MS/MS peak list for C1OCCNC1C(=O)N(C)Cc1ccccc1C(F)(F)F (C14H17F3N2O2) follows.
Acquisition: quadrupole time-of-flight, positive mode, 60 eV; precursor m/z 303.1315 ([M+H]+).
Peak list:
159.0417 (802, C8H6F3+), 150.0717 (101, C9H9FN+), 139.0353 (35, C8H5F2+), 130.0657 (22), 119.0290 (27, C8H4F+), 109.0451 (413, C7H6F+), 86.0606 (999, C4H8NO+)
